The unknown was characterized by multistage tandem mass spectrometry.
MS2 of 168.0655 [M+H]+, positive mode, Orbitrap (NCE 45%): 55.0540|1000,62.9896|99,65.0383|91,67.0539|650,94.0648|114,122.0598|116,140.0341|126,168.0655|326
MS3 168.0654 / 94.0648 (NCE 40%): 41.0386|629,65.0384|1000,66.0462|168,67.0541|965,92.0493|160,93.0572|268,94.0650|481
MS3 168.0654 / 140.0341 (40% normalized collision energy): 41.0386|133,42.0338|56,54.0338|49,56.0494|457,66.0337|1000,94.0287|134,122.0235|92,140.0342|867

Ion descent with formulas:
C8H10NO3+, minus C2H2O3 gives C6H8N+
C8H10NO3+, minus C2H4 gives C6H6NO3+
FORMULA: C8H9NO3
SMILES: O=C(O)c1coc(C2CCC2)n1
